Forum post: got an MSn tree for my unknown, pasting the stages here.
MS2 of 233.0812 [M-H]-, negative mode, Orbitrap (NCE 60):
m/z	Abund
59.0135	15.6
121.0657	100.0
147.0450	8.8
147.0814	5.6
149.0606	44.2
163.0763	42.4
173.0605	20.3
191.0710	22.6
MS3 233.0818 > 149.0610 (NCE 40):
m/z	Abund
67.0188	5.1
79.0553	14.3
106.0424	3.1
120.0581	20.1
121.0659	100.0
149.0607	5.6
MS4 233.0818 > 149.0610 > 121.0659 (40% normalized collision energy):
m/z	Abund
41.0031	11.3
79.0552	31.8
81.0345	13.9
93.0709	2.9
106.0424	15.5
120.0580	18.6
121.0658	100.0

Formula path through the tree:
C13H13O4- -(C4H4O2)-> C9H9O2- -(CO)-> C8H9O-
Q: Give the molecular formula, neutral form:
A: C13H14O4
Q: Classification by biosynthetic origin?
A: Polyketides / Naphthalenes
Q: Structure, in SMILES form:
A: CC(=O)c1c(O)cc2c(c1C)C(=O)CC(O)C2
Q: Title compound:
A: GTRI-02
Q: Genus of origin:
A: Streptomyces
